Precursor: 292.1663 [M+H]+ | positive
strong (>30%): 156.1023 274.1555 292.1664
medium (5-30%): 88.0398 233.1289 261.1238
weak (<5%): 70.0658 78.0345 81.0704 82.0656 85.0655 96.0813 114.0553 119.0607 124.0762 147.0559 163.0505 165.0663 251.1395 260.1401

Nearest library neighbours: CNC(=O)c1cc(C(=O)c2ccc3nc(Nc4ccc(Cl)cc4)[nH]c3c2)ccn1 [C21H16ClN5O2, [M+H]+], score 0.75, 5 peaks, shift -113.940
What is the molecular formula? C15H21N3O3
Main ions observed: 274.1555 C15H20N3O2+, 261.1238 C14H17N2O3+, 233.1289 C13H17N2O2+, 163.0505 C8H7N2O2+, 156.1023 C8H14NO2+, 85.0655 C5H9O+, 82.0656 C5H8N+
Which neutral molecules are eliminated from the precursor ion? H2O (water) to 274.1555; CH5N (methylamine) to 261.1238
SMILES: CC1(OC)CCN(C(=O)c2ccc(C(=O)NC)nc2)CC1
MS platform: Bruker timsTOF Pro 2
Energy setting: stepped 20/40/60 eV
Collision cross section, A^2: 176.1
